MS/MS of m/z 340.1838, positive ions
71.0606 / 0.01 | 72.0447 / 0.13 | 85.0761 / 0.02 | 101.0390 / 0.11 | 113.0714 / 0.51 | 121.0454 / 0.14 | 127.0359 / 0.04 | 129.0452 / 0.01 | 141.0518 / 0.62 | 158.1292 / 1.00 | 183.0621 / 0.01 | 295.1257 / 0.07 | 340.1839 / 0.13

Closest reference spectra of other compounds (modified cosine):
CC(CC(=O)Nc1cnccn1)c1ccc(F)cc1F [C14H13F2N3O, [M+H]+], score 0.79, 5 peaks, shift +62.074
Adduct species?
[M+H]+
Monoisotopic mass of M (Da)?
339.1758
Formula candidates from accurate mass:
C12H29N5O2S2 (+0.8 ppm), C17H23F2N3O2 (+2.0 ppm), C12H24ClF2N7 (+4.6 ppm), C15H31FNO2PS (-9.4 ppm); 33 CHNOPSFCl formulas within 10 ppm
Which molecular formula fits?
C17H23F2N3O2
Elemental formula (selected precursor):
C17H24F2N3O2+
From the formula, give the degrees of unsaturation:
7
Write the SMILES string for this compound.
c1cc(C(C)CC(=O)N2CCN(C(=O)N(C)C)CC2)c(F)cc1F
Which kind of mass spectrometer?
Bruker timsTOF Pro 2
Which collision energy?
stepped 20/40/60 eV
Collision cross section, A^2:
173.4
